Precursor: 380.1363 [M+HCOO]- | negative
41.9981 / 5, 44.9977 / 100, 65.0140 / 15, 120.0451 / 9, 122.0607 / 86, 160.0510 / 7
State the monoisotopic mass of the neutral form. 335.1382. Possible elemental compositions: C18H17N5O2 (-0.4 ppm), C17H21NO6 (+3.6 ppm), C14H26Cl2F3N (-4.0 ppm); 24 CHNOPSFCl formulas within 5 ppm. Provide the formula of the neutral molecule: C18H17N5O2. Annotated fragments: 122.0607 C7H8NO-; 120.0451 C7H6NO-; 41.9981 CNO-. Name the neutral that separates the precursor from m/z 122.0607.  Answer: C12H10N4O3. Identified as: Lck inhibitor 2. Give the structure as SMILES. Cc1ccc(O)cc1Nc1ccnc(Nc2cccc(C(N)=O)c2)n1. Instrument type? Orbitrap ID-X. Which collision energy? NCE 60%.
